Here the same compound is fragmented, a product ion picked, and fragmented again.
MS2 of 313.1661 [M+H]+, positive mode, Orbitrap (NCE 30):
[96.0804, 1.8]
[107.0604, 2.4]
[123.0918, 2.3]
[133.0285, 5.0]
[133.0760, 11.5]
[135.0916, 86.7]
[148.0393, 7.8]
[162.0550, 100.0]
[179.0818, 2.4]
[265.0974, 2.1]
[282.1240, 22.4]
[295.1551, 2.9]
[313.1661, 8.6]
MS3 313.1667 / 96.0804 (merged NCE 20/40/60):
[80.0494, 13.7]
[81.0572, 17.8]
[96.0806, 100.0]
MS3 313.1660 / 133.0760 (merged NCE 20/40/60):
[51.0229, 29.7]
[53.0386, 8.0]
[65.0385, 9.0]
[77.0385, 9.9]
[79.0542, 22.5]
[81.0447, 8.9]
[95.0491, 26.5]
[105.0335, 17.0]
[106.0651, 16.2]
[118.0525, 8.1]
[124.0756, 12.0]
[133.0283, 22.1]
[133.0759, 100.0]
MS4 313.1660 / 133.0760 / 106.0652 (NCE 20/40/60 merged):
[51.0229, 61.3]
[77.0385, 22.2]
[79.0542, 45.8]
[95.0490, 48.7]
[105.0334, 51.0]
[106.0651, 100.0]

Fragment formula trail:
C17H21N4O2+, minus C11H11N3O2 gives C6H10N+
C17H21N4O2+, minus C9H12N2O2 gives C8H9N2+, minus CHN gives C7H8N+
formula	C17H20N4O2
smiles	CNC(=O)c1cccc(C(=O)N2CCCCC2c2ccn[nH]2)c1
